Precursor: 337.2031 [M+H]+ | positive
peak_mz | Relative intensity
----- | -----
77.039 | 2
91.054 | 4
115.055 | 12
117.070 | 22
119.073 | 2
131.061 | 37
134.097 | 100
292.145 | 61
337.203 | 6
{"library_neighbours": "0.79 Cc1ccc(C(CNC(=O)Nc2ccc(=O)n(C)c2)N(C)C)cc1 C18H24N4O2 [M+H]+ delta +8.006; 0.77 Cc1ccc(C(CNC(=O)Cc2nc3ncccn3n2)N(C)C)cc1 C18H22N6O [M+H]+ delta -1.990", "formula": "C20H24N4O", "precursor_ion": "C20H25N4O+", "fragments": "292.145 C18H18N3O+, 134.097 C9H12N+, 131.061 C8H7N2+, 117.070 C9H9+, 115.055 C9H7+, 91.054 C7H7+", "smiles": "CC(NC(=O)Cc1ccc2cn[nH]c2c1)C(c1ccccc1)N(C)C", "instrument": "Bruker timsTOF Pro 2", "collision_energy": "20/40/60 eV combined", "ccs": "181.3"}
